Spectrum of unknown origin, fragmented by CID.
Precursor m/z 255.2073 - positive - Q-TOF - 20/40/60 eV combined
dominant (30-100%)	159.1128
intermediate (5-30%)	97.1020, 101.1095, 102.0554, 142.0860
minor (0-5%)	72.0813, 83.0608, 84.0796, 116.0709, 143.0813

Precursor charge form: [M+H]+
Empirical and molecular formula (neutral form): C14H26N2O2
Structure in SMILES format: C1CCC(OCC(=O)N2CCNC(C)C2)C(C)C1
